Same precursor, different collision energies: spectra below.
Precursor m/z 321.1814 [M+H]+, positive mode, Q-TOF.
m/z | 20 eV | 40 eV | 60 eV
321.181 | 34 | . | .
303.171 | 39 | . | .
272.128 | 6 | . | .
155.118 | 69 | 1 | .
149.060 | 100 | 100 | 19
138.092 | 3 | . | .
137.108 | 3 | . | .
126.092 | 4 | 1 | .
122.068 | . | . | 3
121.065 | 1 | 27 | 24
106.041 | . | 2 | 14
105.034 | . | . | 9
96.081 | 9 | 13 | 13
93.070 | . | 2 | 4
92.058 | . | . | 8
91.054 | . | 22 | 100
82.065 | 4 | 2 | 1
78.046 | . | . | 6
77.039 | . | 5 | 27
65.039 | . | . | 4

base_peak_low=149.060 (C9H9O2+); base_peak_high=91.054 (C7H7+)
FORMULA: C17H24N2O4
SMILES: CNC(=O)CC1(O)CCCN(C(=O)c2ccc(C)c(OC)c2)C1
